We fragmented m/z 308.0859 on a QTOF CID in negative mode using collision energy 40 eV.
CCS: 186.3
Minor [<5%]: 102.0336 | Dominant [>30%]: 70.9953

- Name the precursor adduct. [M-H]-
- Neutral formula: C17H15N3OS
- Key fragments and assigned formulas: 102.0336 C7H4N-
- Compute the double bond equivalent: 12
- Structure, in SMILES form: O=C(NC(c1ccccc1)c1ccccc1)c1snnc1C
